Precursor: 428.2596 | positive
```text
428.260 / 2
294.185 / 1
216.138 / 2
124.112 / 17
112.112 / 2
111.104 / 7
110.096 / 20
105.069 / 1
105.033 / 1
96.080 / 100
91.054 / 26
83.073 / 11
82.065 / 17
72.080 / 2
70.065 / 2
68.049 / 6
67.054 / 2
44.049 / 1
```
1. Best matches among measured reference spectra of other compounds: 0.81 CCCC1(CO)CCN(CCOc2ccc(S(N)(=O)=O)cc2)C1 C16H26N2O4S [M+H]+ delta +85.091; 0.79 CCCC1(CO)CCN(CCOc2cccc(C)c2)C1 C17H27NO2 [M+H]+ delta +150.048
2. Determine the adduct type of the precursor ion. [M]+
3. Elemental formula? C29H34NO2+
4. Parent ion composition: C29H34NO2+
5. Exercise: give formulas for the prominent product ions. 124.112 C8H14N+, 110.096 C7H12N+, 91.054 C7H7+
6. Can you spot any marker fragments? 91.054 = benzyl/tropylium
7. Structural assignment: OC(c1ccccc1)(c1ccccc1)C12CC[N+](CCOCc3ccccc3)(CC1)CC2
8. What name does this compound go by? Umeclidinium
9. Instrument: Orbitrap ID-X
10. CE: NCE 60%
